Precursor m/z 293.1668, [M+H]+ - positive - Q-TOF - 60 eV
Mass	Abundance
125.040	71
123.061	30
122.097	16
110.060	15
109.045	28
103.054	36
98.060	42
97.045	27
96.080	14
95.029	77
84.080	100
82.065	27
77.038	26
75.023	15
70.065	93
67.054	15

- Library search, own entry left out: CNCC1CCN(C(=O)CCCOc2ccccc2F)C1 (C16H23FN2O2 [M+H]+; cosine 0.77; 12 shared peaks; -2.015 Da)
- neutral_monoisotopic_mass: 292.1587
- Formula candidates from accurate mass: C13H22F2N2O3 (-1.1 ppm), C16H21FN2O2 (+2.8 ppm), C9H18F2N8O (+8.1 ppm); 15 CHNOPSFCl formulas within 10 ppm
- Which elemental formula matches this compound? C16H21FN2O2
- Parent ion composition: C16H22FN2O2+
- What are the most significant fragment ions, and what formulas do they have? 125.040 C7H6FO+; 123.061 C8H8F+; 109.045 C7H6F+; 103.054 C8H7+; 98.060 C5H8NO+; 95.029 C6H4F+; 84.080 C5H10N+; 70.065 C4H8N+
- Molecular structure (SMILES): NC1CC(C(=O)N2CCC(Oc3cccc(F)c3)CC2)C1
